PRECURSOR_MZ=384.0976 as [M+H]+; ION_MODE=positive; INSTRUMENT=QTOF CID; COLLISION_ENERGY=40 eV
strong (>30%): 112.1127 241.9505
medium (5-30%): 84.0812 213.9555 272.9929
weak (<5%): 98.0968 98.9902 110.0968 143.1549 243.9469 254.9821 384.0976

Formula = C17H22ClN3OS2
Precursor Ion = C17H23ClN3OS2+
Groups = amide, tertiary amine, pyrrolidine, thiophene, thiazole, aryl chloride
Smiles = CCN1CCCC1CN(C)C(=O)Cc1csc(-c2ccc(Cl)s2)n1
